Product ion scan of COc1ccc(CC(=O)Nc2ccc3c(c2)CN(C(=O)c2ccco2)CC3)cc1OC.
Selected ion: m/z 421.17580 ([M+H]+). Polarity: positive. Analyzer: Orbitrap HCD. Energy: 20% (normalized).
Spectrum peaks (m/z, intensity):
big peaks: 421.17557 [C24H25N2O5+]. mid-size peaks: 273.07626 245.08093 243.11281 [C14H15N2O2+] 151.07529 [C9H11O2+]. small peaks: 353.14883 [C20H21N2O4+] 175.08646 [C10H11N2O+] 95.01264 [C5H3O2+] 81.03326.
